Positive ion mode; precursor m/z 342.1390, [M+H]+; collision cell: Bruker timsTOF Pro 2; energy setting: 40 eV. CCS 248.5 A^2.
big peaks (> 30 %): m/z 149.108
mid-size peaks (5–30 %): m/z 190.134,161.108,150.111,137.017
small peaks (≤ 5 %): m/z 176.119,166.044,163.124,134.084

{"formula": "C17H19N5OS", "smiles": "C1Cc2c(nc(C3CC3)n2C)CN1Cc1nc(-c2cccs2)no1"}
